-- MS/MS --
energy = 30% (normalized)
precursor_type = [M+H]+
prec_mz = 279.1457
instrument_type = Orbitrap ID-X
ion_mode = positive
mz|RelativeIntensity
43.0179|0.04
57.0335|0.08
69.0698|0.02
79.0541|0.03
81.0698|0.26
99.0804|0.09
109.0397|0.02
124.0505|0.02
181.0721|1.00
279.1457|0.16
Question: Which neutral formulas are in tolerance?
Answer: C13H18N4O3 (+1.9 ppm), C10H19FN4O4 (-2.2 ppm), C13H26O2S2 (+3.6 ppm); 7 CHNOPSFCl formulas within 5 ppm
Question: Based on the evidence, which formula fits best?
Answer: C13H18N4O3
Question: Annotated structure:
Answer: c1(=O)n(C)c(=O)c2c(ncn2CC2CCCOC2)n1C
